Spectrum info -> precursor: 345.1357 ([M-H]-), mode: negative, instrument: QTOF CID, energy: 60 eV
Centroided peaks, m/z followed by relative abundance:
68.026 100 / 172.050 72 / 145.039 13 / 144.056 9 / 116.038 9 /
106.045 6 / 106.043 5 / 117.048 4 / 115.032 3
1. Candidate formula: C20H18N4O2
2. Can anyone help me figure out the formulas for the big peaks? 106.045 C7H6O-; 68.026 C2H2N3-
3. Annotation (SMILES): C#CCOc1ccc(CCNC(=O)c2cccc(-n3cncn3)c2)cc1
